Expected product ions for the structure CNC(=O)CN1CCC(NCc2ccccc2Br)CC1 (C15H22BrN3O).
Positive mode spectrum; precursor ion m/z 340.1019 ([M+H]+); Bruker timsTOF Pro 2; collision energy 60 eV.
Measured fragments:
68.050: 3; 80.050: 3; 81.058: 3; 82.065: 2; 84.081: 25; 89.039: 4; 90.047: 11; 94.066: 4; 96.081: 100; 101.071: 6; 124.076: 7; 168.965: 38
Collision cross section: 168.4
